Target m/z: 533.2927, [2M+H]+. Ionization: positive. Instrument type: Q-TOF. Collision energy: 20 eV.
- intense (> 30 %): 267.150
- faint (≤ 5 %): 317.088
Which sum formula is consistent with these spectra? C14H19FN2O2.
